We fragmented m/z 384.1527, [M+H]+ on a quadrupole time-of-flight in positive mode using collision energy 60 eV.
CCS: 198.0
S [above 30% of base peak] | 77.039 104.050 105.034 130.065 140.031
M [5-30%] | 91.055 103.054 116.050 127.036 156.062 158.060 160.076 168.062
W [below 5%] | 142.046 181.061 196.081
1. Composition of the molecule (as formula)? C21H19F2N3O2
2. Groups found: amide; aniline nitrogen; benzene ring; piperazine; aryl fluoride
3. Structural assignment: Cc1nc(-c2ccccc2)oc1C(=O)N1CCN(c2cc(F)ccc2F)CC1
